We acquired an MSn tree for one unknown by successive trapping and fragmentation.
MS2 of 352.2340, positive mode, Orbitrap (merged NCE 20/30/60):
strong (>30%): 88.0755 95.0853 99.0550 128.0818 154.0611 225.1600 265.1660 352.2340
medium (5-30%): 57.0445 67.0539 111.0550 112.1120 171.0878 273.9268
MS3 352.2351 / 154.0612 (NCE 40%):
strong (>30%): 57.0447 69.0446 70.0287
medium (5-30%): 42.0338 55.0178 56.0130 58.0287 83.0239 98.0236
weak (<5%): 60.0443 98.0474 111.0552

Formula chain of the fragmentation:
C17H30N5O3+, minus C11H22N2O gives C6H8N3O2+
ADDUCT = [M+H]+
FORMULA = C17H29N5O3
SMILES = Cc1noc(CCNC(=O)NCC2(N3CCOCC3)CCCCC2)n1
